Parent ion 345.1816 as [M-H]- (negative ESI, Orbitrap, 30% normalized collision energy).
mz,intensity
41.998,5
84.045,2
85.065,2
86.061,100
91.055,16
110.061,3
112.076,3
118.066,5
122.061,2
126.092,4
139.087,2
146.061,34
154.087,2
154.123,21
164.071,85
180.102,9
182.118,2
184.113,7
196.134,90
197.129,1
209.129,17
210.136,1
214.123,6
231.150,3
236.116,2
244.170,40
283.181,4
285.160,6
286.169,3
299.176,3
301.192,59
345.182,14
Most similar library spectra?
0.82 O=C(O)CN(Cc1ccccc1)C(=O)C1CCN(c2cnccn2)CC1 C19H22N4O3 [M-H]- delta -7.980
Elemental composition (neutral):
C19H26N2O4
Annotate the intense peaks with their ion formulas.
196.134 C11H18NO2-, 164.071 C9H10NO2-, 86.061 C4H8NO-
How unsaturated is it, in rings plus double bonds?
8
What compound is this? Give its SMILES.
C1CN(C(=O)C(C)C)CCC1C(=O)N(CC(=O)O)Cc1ccccc1
